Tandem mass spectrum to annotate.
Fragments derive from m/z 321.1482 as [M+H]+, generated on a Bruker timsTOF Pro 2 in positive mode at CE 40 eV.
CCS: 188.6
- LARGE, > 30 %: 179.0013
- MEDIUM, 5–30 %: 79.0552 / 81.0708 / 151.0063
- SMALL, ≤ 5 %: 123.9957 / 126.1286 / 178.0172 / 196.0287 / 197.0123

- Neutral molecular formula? C16H21ClN4O
- Note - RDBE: 8
- Annotation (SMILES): CN(C)C1CCC(NC(=O)c2ncc3cc(Cl)ccn23)CC1
